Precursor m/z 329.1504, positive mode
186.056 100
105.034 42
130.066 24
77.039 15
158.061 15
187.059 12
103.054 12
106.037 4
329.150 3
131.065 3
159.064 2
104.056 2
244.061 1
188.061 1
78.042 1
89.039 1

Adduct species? [M+H]+. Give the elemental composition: C18H20N2O4. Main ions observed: 186.056 C11H8NO2+; 130.066 C9H8N+; 77.039 C6H5+. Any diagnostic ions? 77.039 = phenyl. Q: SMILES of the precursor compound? Cc1nc(C(=O)OCC(=O)NC2CCCC2)c(-c2ccccc2)o1. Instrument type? Bruker timsTOF Pro 2. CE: stepped 20/40/60 eV. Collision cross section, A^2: 183.0.
